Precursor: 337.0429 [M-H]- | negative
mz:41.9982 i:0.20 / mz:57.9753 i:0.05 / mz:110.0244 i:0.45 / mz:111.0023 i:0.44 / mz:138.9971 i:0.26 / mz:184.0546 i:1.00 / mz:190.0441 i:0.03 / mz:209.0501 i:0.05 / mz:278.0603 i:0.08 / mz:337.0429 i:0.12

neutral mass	338.0507
formula	C13H14N4O3S2
fragments	184.0546 C7H10N3OS-; 138.9971 C5H3N2OS-; 111.0023 C4H3N2S-; 110.0244 C5H4NO2-; 57.9753 CNS-; 41.9982 CNO-
smiles	Cc1nc(NC(=S)NC(=O)c2ccco2)sc1C(=O)N(C)C
instrument	Orbitrap ID-X
collision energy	NCE 15/20/60 merged
